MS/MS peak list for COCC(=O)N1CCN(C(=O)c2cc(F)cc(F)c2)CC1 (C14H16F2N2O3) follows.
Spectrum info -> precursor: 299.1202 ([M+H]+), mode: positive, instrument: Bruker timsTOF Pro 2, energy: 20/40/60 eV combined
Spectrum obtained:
mzs <- c(113.020, 141.015, 184.057, 210.073, 225.084, 227.100, 239.100, 241.115, 299.121)
intensities <- c(53, 100, 7, 6, 4, 3, 31, 4, 47)
annotation <- c("C6H3F2+", "C7H3F2O+", "C9H8F2NO+", "C11H10F2NO+", "C11H11F2N2O+", "C11H13F2N2O+", "C12H13F2N2O+", "C12H15F2N2O+", "C14H17F2N2O3+")
